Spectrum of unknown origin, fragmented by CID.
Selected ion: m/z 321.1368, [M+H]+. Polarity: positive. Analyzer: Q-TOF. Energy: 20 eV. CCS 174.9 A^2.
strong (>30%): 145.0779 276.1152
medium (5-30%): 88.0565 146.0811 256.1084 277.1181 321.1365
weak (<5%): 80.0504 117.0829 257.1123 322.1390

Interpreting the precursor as [M+H]+ gives M = 321.1368 - 1.0073, i.e. 320.1295 Da.
Of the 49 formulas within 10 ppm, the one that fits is C15H17FN4O3 (+3.3 ppm, RDBE 9).
Fragment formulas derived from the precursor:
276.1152 C14H15FN3O2+, loss of formamide (or NH3 + CO) (CH3NO)
256.1084 C14H14N3O2+, loss of CH4FNO
145.0779 C6H10FN2O+, loss of C9H8N2O2
88.0565 C4H7FN+, loss of C11H11N3O3
It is (2S,4R)-4-fluoro-1-[2-oxo-2-(3-oxo-1,2,3,4-tetrahydroquinoxalin-1-yl)ethyl]pyrrolidine-2-carboxamide, C15H17FN4O3; SMILES string NC(=O)C1CC(F)CN1CC(=O)N1CC(=O)Nc2ccccc21.
